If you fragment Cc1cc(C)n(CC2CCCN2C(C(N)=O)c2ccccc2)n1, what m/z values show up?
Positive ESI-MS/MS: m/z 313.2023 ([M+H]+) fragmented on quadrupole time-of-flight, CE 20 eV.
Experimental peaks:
m/z (Th) = 84.0811,106.0657,112.0763,134.0607,151.0874,172.1127,217.1344,268.1812,313.2030
Relative intensity = 32,21,50,33,22,107,999,139,585
